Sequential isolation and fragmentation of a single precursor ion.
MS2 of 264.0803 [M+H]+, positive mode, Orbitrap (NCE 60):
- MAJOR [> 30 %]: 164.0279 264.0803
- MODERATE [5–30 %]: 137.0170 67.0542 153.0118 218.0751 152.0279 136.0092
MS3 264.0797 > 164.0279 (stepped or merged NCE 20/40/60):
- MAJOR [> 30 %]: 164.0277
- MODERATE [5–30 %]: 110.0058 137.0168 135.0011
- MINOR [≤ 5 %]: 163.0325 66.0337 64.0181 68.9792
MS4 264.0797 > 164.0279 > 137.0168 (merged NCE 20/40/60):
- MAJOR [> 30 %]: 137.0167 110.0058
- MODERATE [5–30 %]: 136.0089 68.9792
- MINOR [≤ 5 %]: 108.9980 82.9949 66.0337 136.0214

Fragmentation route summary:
C12H14N3O2S+ -(C5H8O2)-> C7H6N3S+ -(CHN)-> C6H5N2S+
formula	C12H13N3O2S
smiles	C1C(C(=O)O)CCCN1c1ncnc2sccc12
